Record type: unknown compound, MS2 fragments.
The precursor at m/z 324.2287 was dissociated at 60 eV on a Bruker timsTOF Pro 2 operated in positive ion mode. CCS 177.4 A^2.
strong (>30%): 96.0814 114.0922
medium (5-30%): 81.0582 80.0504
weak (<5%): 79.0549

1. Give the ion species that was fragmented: [M+H]+
2. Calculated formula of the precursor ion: C17H30N3O3+
3. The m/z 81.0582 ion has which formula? C5H7N+
4. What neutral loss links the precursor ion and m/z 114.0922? C11H18N2O2
5. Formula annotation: C17H29N3O3
6. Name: N-(cyclopropylmethyl)-1-(4-hydroxy-1,2-dimethylpyrrolidine-2-carbonyl)piperidine-3-carboxamide
7. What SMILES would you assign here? CN1CC(O)CC1(C)C(=O)N1CCCC(C(=O)NCC2CC2)C1
